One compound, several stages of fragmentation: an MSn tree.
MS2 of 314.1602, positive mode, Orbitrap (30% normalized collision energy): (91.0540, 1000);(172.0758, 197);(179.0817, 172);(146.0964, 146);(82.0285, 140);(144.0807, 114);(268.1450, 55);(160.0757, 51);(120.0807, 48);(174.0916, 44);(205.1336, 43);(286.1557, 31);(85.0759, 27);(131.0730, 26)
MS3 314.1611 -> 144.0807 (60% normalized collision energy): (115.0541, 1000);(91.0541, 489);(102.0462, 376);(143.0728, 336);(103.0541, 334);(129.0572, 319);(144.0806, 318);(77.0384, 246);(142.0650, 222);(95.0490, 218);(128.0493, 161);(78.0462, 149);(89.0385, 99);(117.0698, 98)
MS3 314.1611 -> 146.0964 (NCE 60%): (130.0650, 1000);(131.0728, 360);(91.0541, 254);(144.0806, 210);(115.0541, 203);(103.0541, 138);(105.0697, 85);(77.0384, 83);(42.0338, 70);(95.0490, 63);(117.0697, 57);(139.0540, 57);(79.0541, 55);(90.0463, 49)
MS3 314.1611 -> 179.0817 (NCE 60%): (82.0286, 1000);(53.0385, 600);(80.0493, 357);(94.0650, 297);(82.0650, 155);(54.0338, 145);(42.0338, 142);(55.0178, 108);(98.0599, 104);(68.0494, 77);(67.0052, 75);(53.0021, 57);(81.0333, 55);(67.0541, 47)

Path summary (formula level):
C16H20N5O2+ -(C6H10N4O2)-> C10H10N+
C16H20N5O2+ -(C6H8N4O2)-> C10H12N+
ADDUCT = [M+H]+
FORMULA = C16H19N5O2
SMILES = Cn1cc(C(=O)NCC2CC(=O)N(Cc3ccccc3)C2)nn1
